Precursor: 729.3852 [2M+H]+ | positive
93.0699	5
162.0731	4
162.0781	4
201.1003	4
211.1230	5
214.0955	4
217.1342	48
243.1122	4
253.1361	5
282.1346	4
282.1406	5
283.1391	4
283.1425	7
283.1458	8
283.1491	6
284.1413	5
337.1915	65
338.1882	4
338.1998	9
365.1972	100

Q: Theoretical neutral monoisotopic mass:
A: 364.1899
Q: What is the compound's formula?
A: C21H24N4O2
Q: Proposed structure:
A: C#CCCC1(CCC(=O)Nc2ccc3c(c2)CCC(=O)N3CC2CC2)N=N1
Q: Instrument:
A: Bruker timsTOF Pro 2
Q: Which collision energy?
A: 20/40/60 eV combined
Q: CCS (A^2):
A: 285.8
